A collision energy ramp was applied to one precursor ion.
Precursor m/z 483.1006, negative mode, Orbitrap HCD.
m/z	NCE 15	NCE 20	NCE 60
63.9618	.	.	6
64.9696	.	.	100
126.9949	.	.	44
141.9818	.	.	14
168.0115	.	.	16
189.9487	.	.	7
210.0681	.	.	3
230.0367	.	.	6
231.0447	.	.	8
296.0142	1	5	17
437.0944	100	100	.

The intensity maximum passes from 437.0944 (C20H22ClN2O5S-) at low energy to 64.9696 (HO2S-) at high energy.
{"adduct": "[M+HCOO]-", "formula": "C20H23ClN2O5S", "smiles": "c1cccc(CNS(=O)(=O)c2ccc(OCC(=O)NCC3CCCO3)c(Cl)c2)c1"}
